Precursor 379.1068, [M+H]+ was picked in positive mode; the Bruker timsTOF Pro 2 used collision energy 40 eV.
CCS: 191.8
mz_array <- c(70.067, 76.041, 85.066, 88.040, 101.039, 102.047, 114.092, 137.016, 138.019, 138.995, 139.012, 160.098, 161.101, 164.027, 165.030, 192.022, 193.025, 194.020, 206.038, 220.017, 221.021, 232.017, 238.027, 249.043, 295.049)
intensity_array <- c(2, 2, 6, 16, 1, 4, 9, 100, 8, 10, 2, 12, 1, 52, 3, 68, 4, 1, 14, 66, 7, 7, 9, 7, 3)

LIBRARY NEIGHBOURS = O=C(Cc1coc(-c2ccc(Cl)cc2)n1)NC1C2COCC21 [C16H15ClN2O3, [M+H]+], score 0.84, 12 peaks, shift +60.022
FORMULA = C18H19ClN2O5
PRECURSOR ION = C18H20ClN2O5+
FRAGMENTS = 249.043 C12H10ClN2O2+, 232.017 C12H7ClNO2+, 220.017 C11H7ClNO2+, 192.022 C10H7ClNO+, 164.027 C9H7ClN+, 160.098 C7H14NO3+, 114.092 C6H12NO+, 88.040 C3H6NO2+
SMILES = O=C(O)CN(C(=O)Cc1coc(-c2ccc(Cl)cc2)n1)C1CCOCC1
